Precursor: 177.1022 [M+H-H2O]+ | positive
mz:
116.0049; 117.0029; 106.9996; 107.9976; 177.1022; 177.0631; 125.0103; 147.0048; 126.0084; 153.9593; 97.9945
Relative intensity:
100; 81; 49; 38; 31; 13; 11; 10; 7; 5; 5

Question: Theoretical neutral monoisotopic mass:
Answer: 194.1055
Question: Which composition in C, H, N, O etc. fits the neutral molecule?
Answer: C10H14N2O2
Question: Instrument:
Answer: Orbitrap ID-X
Question: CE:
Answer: NCE 20%
